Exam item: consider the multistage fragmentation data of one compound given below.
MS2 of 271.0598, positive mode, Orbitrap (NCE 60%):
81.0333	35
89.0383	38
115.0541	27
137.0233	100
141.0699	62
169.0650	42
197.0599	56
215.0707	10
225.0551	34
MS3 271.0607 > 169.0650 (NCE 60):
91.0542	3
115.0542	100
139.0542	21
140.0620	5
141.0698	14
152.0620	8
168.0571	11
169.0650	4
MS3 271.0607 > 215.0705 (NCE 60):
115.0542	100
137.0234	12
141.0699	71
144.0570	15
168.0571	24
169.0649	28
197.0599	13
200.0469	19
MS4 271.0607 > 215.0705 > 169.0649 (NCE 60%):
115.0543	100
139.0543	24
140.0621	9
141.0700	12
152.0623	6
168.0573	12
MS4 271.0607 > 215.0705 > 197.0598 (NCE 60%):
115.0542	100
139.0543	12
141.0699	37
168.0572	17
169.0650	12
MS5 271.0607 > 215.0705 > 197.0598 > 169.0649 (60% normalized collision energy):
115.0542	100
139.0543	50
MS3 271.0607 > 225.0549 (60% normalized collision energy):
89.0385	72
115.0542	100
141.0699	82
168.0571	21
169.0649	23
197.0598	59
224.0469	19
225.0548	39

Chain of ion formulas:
C15H11O5+ -(C2O2)-> C13H11O3+ -(CH2O2)-> C12H9O+
C15H11O5+ -(C2O2)-> C13H11O3+ -(H2O)-> C13H9O2+ -(CO)-> C12H9O+
C15H11O5+ -(CH2O2)-> C14H9O3+
So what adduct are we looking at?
[M+H]+
Which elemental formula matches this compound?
C15H10O5
Which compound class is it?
Phenylpropanoids and polyketides > Flavonoids > Flavones
Which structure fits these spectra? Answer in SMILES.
O=c1cc(-c2ccc(O)c(O)c2)oc2cc(O)ccc12
Record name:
7,3',4'-Trihydroxyflavone
Documented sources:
Vicia faba, Trigonella foenum-graecum, Sophora mollis and others
